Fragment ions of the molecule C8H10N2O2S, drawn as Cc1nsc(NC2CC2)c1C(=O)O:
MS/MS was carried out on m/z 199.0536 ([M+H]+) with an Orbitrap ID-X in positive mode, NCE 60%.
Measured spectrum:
MZ | rel_int
:--- | :---
42.0338 | 395
44.9794 | 903
58.9950 | 166
67.0416 | 66
68.0494 | 135
70.9949 | 62
73.0106 | 1000
74.0058 | 100
85.0106 | 143
96.0444 | 72
98.0059 | 87
100.0216 | 202
112.0216 | 98
126.0373 | 49
136.0218 | 76
153.0483 | 371
